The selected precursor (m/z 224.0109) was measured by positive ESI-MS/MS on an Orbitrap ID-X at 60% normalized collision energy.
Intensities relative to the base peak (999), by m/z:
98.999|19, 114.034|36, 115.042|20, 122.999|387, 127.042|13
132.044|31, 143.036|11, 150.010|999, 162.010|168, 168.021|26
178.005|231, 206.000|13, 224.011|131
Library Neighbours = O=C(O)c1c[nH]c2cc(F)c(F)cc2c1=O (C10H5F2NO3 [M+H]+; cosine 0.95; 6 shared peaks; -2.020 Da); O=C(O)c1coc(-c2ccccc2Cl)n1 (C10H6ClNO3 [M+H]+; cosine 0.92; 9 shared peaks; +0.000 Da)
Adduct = [M+H]+
Formula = C10H6ClNO3
Precursor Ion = C10H7ClNO3+
Smiles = [nH]1cc(C(=O)O)c(=O)c2cc(Cl)ccc12
